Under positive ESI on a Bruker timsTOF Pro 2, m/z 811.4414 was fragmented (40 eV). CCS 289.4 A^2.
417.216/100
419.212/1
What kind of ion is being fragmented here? [2M+Na]+
Formula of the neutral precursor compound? C24H30N2O3
Double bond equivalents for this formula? 11
